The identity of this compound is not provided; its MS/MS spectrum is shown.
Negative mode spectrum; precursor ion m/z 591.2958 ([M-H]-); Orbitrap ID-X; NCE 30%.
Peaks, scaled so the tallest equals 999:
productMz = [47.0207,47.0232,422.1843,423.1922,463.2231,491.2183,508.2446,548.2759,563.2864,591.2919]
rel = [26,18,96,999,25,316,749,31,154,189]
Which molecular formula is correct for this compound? C32H36N10O2
Library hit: Targapremir-210
Assigned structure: [nH]1c(-c2cccc(OCCCC(=O)NCCCN=[N+]=[N-])c2)nc2ccc(-c3nc4ccc(N5CCN(C)CC5)cc4[nH]3)cc12
